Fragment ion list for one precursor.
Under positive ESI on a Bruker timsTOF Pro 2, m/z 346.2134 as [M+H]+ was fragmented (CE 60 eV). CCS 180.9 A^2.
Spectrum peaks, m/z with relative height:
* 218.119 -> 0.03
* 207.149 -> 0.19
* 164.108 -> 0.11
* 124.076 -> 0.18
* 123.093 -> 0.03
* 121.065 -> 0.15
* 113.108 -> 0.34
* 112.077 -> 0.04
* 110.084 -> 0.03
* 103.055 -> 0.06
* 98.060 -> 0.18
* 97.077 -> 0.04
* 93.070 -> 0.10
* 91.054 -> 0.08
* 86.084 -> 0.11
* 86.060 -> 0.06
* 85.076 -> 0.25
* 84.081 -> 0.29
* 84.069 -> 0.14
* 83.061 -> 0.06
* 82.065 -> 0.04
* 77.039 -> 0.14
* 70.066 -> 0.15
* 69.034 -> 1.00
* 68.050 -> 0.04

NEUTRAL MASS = 345.2052
PRECURSOR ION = C19H28N3O3+
FRAGMENTS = 207.149 C12H19N2O+; 113.108 C6H13N2+; 85.076 C4H9N2+; 84.081 C5H10N+; 69.034 C4H5O+
DIAGNOSTIC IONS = 77.039 = phenyl
FORMULA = C19H27N3O3
RDBE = 8
GROUPS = amide; tertiary amine; benzene ring; piperazine
SMILES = O=C(NCCC(=O)N1CCN(CCOc2ccccc2)CC1)C1CC1
